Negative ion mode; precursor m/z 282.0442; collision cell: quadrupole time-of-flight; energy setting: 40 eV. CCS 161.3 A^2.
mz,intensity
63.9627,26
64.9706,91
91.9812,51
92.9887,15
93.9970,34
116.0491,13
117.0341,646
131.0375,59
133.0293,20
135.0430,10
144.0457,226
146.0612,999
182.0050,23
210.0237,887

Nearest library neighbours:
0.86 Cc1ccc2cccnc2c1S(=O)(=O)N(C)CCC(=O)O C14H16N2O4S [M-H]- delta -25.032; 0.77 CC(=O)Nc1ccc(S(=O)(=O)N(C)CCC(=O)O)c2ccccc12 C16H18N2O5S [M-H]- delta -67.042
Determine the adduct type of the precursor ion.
[M-H]-
What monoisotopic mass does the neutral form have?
283.0514
Write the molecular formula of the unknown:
C12H13NO5S
Assign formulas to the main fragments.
210.0237 C9H8NO3S-; 117.0341 C8H5O-; 93.9970 CH4NO2S-; 91.9812 CH2NO2S-; 64.9706 HO2S-
Give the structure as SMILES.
c1ccc2ccoc2c1S(=O)(=O)N(C)CCC(=O)O
